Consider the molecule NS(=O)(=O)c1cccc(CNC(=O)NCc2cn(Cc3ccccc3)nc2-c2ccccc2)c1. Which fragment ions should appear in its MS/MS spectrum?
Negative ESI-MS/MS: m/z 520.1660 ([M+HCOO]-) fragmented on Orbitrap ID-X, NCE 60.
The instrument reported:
41.9982 129
61.9704 50
78.9733 49
79.9810 246
92.0504 101
119.0614 49
121.0772 570
147.0565 64
156.0127 193
183.0237 247
185.0393 999
211.0187 524
